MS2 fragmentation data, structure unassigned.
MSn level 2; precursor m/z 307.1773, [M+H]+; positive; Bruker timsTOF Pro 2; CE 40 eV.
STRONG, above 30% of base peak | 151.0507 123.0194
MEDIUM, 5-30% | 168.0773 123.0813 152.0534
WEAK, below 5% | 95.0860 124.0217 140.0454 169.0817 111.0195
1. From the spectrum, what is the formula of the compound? C15H22N4O3
2. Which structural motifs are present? amide, pyrazole
3. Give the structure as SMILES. c1(C(=O)NC2(CC(N)=O)CCCCC2)cnn2c1OCCC2
4. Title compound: N-[1-(carbamoylmethyl)cyclohexyl]-5H,6H,7H-pyrazolo[3,2-b][1,3]oxazine-3-carboxamide
